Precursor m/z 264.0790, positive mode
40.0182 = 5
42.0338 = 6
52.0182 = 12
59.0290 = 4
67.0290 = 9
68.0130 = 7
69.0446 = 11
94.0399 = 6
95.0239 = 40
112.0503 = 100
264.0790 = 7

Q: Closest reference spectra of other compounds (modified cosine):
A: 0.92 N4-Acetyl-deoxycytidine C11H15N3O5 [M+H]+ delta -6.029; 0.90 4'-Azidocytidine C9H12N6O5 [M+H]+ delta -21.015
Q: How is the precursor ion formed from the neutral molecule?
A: [M+H]+
Q: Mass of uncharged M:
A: 263.0718
Q: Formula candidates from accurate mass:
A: C9H11F2N3O4 (-0.1 ppm), C5H16ClFN5O2P (+1.2 ppm), C13H14NO3P (+2.3 ppm), C12H10FN3O3 (+4.2 ppm), C12H13N3O2S (-4.3 ppm); 14 CHNOPSFCl formulas within 5 ppm
Q: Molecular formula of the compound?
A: C9H11F2N3O4
Q: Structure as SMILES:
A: Nc1ccn(C2OC(CO)C(O)C2(F)F)c(=O)n1
Q: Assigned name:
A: gemcitabine
Q: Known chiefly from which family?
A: Trichocomaceae
Q: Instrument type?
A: Orbitrap ID-X, MSn scans merged into one pseudo-MS2
Q: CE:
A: stepped or merged NCE 20/30/40/60
